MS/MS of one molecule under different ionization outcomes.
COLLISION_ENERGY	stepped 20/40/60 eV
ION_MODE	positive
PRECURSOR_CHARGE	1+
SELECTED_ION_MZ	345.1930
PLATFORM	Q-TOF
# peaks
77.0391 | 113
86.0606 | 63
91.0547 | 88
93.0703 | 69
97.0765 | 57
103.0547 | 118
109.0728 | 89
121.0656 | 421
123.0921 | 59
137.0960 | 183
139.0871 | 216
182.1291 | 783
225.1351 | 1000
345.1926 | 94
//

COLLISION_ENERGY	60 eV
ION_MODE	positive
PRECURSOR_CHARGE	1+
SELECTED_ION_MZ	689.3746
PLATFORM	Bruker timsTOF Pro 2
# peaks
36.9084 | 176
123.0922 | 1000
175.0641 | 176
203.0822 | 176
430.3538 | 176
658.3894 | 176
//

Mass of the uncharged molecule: 344.1857 from 345.1930 as [M+H]+, 344.1837 from 689.3746 as [2M+H]+.
1. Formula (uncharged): C18H24N4O3
2. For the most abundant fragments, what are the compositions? from the [2M+H]+ precursor, 203.0822 C11H11N2O2+; 123.0922 C7H11N2+
3. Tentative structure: CCn1cc(C2CN(C(=O)NC(C)c3cccc(O)c3)CCO2)cn1
